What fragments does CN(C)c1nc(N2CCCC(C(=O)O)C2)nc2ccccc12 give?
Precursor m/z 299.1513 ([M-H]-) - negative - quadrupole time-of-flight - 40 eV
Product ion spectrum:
```
255.1629/677
210.1053/29
187.0989/999
168.0572/28
142.0408/635
141.0318/57
117.0458/22
```
